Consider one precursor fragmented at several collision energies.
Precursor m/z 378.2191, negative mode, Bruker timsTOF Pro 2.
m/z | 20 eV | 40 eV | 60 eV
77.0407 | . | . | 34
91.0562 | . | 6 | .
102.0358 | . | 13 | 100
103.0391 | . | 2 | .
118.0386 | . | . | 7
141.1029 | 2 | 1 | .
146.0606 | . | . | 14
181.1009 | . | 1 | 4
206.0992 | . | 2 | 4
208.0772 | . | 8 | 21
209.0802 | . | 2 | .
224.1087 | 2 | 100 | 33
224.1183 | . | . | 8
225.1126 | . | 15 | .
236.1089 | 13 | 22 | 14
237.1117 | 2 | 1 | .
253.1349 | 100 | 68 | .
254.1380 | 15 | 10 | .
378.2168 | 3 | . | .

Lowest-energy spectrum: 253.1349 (C16H17N2O-) on top. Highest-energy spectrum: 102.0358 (C7H4N-) on top.
ADDUCT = [M-H]-
FRAGMENTS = 253.1349 C16H17N2O-, 236.1089 C16H14NO-, 224.1087 C15H14NO-, 208.0772 C14H10NO-, 146.0606 C9H8NO-, 102.0358 C7H4N-, 77.0407 C6H5-
FORMULA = C23H29N3O2
SMILES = O=C(CCNC(=O)NC1CCCCC1)NC(c1ccccc1)c1ccccc1
NAME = 3-[(cyclohexylcarbamoyl)amino]-N-(diphenylmethyl)propanamide
